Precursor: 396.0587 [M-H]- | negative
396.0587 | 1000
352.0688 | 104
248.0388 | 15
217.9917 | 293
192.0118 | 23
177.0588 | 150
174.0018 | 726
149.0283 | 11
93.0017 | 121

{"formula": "C17H19NO6S2", "fragments": "217.9917 C10H4NO3S-; 177.0588 C7H13O3S-; 174.0018 C9H4NOS-", "groups": "carboxylic acid; amide; sulfone; benzene ring; thiophene", "smiles": "CC(C(=O)Nc1ccc2sc(C(=O)O)cc2c1)S(=O)(=O)C1CCOCC1", "instrument": "Bruker timsTOF Pro 2", "collision_energy": "20 eV", "ccs": "191.9"}
